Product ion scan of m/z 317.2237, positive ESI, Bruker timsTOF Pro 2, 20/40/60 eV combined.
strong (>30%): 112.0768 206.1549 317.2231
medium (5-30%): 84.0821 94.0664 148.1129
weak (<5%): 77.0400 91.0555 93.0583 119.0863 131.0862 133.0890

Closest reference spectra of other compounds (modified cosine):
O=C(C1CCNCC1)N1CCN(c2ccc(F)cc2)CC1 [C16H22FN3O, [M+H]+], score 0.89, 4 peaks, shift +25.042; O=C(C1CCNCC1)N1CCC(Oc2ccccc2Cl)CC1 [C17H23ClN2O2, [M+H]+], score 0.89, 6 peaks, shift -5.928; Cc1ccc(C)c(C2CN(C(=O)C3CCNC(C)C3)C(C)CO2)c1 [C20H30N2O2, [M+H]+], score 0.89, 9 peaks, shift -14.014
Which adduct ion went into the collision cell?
[M+H]+
Mass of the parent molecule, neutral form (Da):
316.2151
Top-ranked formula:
C19H28N2O2
Which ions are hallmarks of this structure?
84.0821 = tetrahydropyridinium (piperidine type)
Give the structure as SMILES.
Cc1ccc(C)c(C2CN(C(=O)C3CCNCC3)C(C)CO2)c1
